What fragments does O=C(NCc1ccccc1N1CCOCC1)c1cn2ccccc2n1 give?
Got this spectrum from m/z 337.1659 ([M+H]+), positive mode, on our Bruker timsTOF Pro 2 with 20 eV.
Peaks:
High, 30-100%:
174.0670 [C9H8N3O+], 176.1078 [C11H14NO+], 337.1666 [C19H21N4O2+]
Mid, 5-30%:
145.0403 [C8H5N2O+]
